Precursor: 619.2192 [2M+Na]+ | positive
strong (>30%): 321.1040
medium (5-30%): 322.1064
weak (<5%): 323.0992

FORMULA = C17H18N2OS
INSTRUMENT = Bruker timsTOF Pro 2
COLLISION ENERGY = stepped 20/40/60 eV
CCS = 251.6
